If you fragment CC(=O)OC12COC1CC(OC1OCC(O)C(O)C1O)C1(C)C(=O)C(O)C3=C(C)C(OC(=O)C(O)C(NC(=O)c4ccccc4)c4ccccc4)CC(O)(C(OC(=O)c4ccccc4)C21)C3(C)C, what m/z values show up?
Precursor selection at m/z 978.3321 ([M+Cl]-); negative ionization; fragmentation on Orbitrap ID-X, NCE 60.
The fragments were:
59.0131	13
71.0131	14
72.9925	37
119.0493	24
120.0448	14
121.0287	100
210.0912	33
238.0861	21
319.1540	14
